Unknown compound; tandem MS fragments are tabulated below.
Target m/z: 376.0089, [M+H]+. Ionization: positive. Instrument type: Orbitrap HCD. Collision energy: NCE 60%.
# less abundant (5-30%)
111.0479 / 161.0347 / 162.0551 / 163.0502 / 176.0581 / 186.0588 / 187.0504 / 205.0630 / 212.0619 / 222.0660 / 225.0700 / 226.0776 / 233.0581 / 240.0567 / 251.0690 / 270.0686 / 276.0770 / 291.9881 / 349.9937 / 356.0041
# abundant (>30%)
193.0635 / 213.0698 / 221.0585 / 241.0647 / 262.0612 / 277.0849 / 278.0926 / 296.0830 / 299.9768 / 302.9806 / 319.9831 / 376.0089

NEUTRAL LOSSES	BrH (hydrogen bromide) to 296.0830
FORMULA	C16H11BrFN3O2
RDBE	12
GROUPS	aniline nitrogen; benzene ring; pyrimidine; aryl fluoride; aryl bromide
SMILES	Fc1c(Br)cccc1Nc1ncnc2cc3c(cc12)OCCO3
